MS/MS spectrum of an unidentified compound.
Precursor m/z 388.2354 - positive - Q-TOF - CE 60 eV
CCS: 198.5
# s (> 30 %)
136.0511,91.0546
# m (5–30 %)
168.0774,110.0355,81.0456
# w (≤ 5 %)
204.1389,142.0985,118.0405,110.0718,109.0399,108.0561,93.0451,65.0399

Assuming [M+H]+, subtracting the adduct gives 388.2354 - 1.0073 = 387.2281 Da for the neutral.
At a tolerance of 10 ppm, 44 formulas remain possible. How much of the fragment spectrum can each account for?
C17H30FN5O4 -0.2 ppm, 99%
C18H34N3O4P -1.5 ppm, 99%
C20H29N5O3 +2.8 ppm, 100%
C14H30N9O2P +5.5 ppm, 100%
C15H27F2N9O -6.6 ppm, 100%
Coverage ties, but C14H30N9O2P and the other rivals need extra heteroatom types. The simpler C20H29N5O3 is right (+2.8 ppm; RDBE 9).
Peak-by-peak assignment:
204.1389 C13H18NO+, loss of C7H12N4O2
168.0774 C7H10N3O2+, loss of C13H20N2O
136.0511 C6H6N3O+, loss of C14H24N2O2
110.0355 C4H4N3O+, loss of C16H26N2O2
108.0561 C5H6N3+, loss of C15H24N2O3
91.0546 C7H7+, loss of C13H23N5O3; benzyl/tropylium
81.0456 C4H5N2+, loss of C16H25N3O3
Pieces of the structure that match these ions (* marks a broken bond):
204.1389 *C1CN(Cc2ccccc2)CCC1CO
168.0774 *C(=O)Nc1ccn(CCOC)n1
136.0511 *CCn1ccc(NC(*)=O)n1
110.0355 *C(=O)Nc1ccn(*)n1
Structure: COCCn1ccc(NC(=O)NC2CN(Cc3ccccc3)CCC2CO)n1 (C20H29N5O3).
